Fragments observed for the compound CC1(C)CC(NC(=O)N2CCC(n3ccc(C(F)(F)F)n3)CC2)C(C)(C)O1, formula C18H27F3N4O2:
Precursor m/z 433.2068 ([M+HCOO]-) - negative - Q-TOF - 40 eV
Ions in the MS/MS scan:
ProductMz, norm. int.
135.0176, 100
148.0889, 3
218.0920, 7
387.2008, 9
CCS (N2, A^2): 204.3
